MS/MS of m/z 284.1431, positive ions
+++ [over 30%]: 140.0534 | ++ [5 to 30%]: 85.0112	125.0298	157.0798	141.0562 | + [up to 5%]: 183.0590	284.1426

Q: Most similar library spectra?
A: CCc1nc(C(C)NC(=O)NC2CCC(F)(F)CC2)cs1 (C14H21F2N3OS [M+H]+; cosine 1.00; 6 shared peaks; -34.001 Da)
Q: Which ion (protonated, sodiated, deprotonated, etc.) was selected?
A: [M+H]+
Q: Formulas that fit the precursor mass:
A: C13H21N3O2S (+1.3 ppm), C15H22ClNO2 (+6.8 ppm), C13H18FN3O3 (+9.2 ppm); 21 CHNOPSFCl formulas within 10 ppm
Q: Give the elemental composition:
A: C13H21N3O2S
Q: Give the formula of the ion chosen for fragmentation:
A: C13H22N3O2S+
Q: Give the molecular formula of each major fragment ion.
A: 183.0590 C8H11N2OS+; 157.0798 C7H13N2S+; 140.0534 C7H10NS+; 125.0298 C6H7NS+
Q: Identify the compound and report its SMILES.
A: CCc1nc(C(C)NC(=O)NC2CCOCC2)cs1
Q: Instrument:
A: Bruker timsTOF Pro 2
Q: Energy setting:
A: stepped 20/40/60 eV
Q: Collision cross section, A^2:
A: 170.1
